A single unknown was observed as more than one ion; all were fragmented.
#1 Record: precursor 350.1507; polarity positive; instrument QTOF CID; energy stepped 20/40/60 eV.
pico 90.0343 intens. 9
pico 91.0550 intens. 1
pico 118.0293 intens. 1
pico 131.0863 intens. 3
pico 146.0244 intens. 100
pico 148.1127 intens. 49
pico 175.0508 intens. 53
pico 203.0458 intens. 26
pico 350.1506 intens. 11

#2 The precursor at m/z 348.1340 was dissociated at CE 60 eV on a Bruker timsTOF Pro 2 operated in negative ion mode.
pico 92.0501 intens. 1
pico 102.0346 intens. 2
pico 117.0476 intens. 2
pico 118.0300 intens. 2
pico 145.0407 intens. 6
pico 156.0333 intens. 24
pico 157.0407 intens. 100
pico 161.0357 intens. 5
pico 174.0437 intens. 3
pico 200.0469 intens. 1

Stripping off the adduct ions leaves 349.1434 from 350.1507 as [M+H]+, 349.1413 from 348.1340 as [M-H]-.
FORMULA: C20H19N3O3
FRAGMENTS: from the [M-H]- precursor, 174.0437 C9H6N2O2-, 161.0357 C8H5N2O2-, 157.0407 C9H5N2O-, 156.0333 C9H4N2O-, 145.0407 C8H5N2O-
SMILES: CC1Cc2ccccc2CN1C(=O)Cn1c(=O)[nH]c2ccccc2c1=O
